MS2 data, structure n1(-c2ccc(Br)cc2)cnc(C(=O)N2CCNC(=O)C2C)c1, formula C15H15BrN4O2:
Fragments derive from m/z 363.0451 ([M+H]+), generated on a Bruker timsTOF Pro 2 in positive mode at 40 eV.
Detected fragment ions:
mz,intensity
70.0649,3
116.0707,3
142.0531,6
170.0479,8
193.9601,3
247.9825,17
248.9660,100
249.9750,22
292.0071,27
